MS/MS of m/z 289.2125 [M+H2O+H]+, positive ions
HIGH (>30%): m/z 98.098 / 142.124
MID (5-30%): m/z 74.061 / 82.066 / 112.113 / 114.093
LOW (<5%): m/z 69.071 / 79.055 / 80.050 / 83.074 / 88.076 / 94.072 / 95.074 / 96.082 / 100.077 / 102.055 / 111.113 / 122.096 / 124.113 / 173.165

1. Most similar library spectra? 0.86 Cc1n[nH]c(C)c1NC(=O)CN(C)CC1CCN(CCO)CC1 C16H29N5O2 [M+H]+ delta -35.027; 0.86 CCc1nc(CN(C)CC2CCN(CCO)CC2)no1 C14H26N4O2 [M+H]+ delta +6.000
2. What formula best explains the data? C14H26N2O3
3. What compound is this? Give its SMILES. CC1CC(N(C)CC2CCN(CCO)CC2)C(=O)O1
4. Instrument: Bruker timsTOF Pro 2
5. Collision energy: 60 eV
6. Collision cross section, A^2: 238.0
